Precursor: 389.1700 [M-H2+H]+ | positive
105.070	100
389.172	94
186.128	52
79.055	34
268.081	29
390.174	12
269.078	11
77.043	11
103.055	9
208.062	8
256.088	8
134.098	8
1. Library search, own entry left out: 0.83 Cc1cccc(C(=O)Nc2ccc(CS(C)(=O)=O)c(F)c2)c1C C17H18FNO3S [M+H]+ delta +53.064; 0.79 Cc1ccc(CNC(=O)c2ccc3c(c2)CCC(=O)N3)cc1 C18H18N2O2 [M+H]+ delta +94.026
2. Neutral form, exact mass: 390.1780
3. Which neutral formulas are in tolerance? C16H30F3O5P (+0.2 ppm), C19H21F3N6 (+1.0 ppm), C21H22N6O2 (-5.3 ppm), C15H32F2N2O3S2 (-9.9 ppm); 106 CHNOPSFCl formulas within 10 ppm
4. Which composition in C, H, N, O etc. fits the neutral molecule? C19H21F3N6
5. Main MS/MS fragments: 269.078 C10H8F3N6+, 268.081 C11H9F3N5+, 186.128 C13H16N+, 105.070 C8H9+, 79.055 C6H7+
6. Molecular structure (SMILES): FC(F)(F)c1nc(NCC2CCN(CCc3ccccc3)C2)c2nc[nH]c2n1
7. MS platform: Bruker timsTOF Pro 2
8. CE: stepped 20/40/60 eV
9. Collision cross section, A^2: 184.9
